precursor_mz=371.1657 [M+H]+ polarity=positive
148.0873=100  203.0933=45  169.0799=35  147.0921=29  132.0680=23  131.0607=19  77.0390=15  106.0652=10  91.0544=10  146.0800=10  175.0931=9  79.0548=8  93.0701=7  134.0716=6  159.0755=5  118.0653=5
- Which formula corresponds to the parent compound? C18H22N6OS
- Major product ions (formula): 203.0933 C10H11N4O+, 169.0799 C8H13N2S+
- Chemical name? N-{4H,5H,6H,7H,8H-cyclohepta[d][1,3]thiazol-2-yl}-1',3',5'-trimethyl-1H,1'H-[3,4'-bipyrazole]-5-carboxamide
- Structural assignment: Cc1nn(C)c(C)c1-c1cc(C(=O)Nc2nc3c(s2)CCCCC3)[nH]n1
- Instrument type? Bruker timsTOF Pro 2
- CE: 60 eV
- Collision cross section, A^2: 198.9
